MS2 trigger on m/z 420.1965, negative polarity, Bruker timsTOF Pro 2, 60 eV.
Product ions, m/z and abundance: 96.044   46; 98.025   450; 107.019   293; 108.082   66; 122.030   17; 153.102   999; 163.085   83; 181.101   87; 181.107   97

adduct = [M-H]-
formula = C21H31N3O4S
smiles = CCCS(=O)(=O)N1CCC(NC(=O)C2CC(=O)N(c3ccccc3CC)C2)CC1
